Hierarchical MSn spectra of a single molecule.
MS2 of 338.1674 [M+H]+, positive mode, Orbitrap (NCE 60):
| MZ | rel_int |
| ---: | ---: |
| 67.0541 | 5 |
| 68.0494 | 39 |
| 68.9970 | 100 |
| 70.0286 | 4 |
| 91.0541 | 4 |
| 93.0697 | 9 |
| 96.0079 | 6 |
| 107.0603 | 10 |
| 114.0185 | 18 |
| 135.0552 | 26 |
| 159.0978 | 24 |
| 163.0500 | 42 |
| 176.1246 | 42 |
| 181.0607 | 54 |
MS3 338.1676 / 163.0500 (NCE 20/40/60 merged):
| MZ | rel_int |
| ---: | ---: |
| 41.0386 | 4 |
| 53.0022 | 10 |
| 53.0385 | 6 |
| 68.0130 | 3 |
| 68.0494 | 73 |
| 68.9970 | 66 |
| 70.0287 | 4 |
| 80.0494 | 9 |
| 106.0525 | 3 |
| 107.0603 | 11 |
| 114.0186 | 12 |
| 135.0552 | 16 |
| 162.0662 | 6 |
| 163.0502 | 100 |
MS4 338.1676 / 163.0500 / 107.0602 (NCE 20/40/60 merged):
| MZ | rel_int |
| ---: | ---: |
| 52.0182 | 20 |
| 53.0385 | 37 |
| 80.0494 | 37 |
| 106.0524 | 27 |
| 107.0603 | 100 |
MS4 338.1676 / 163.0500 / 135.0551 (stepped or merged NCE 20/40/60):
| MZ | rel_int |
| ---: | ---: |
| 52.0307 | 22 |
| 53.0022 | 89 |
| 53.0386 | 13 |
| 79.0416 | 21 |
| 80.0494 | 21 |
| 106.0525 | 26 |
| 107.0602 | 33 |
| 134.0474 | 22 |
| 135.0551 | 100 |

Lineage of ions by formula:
C17H22F2N3O2+, minus C9H15F2N gives C8H7N2O2+, minus C2O2 gives C6H7N2+
C17H22F2N3O2+, minus C9H15F2N gives C8H7N2O2+, minus CO gives C7H7N2O+
Question: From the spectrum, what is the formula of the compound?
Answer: C17H21F2N3O2
Question: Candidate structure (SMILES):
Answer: O=C(c1cnc(C2CC2)[nH]c1=O)N1C2CCC1CC(CC(F)F)C2
